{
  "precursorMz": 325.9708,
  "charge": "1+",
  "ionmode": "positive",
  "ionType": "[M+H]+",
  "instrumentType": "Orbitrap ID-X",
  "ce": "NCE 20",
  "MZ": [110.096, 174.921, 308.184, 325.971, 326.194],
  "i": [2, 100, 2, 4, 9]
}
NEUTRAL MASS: 324.9633
FORMULA: C10H8BrN5OS
